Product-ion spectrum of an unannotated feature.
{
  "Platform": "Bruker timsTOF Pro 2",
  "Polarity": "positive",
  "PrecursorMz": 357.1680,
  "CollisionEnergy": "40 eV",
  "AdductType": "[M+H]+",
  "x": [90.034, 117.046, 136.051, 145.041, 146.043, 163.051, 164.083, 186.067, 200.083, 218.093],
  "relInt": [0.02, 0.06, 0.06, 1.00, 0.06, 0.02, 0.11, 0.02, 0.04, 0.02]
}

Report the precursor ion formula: C17H21N6O3+
Interpret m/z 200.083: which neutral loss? C6H11N3O2
Deduce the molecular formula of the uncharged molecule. C17H20N6O3
How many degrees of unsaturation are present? 11
Structural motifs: amide; methoxy; pyridine; pyrrolidine; imidazole
Suggested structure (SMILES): CCn1c(C2CC(OC)CN2C(=O)c2cn3ccccc3n2)n[nH]c1=O
